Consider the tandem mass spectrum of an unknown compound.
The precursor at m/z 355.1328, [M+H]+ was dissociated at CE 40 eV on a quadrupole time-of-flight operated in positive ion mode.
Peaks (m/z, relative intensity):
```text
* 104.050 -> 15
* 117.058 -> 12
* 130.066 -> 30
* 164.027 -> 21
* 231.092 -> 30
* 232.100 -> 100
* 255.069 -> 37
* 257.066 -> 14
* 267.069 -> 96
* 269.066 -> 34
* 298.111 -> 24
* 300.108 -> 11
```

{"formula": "C19H19ClN4O", "smiles": "CNC(=O)N(C)Cc1cn(-c2ccccc2)nc1-c1ccc(Cl)cc1"}
